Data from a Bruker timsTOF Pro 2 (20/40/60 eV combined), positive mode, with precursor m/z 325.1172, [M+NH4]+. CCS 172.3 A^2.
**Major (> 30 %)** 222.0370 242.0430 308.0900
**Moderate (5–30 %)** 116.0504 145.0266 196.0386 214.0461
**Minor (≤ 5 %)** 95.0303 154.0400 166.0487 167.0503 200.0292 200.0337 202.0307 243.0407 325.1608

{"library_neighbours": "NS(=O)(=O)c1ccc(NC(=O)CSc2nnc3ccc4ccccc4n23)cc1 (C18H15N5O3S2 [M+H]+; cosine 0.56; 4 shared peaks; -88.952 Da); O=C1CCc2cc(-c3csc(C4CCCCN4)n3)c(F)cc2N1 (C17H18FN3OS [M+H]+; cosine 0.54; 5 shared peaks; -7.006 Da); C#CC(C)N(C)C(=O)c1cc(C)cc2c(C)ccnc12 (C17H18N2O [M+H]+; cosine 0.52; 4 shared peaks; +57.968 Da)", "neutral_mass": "307.0820", "candidate_formulas": "C8H19F2N3O3S2 (-0.7 ppm), C16H12F3NO2 (+4.4 ppm), C19H9N5 (-7.9 ppm); 54 CHNOPSFCl formulas within 10 ppm", "formula": "C16H12F3NO2", "fragments": "308.0900 C16H13F3NO2+; 242.0430 C11H7F3NO2+; 222.0370 C11H6F2NO2+; 214.0461 C13H6F2N+; 200.0337 C9H5F3NO+; 145.0266 C7H4F3+", "neutral_losses": "H3N (ammonia from the adduct) to 308.0900", "smiles": "O=C1C2C3C=CC(C3)C2C(=O)N1c1cccc(C(F)(F)F)c1"}
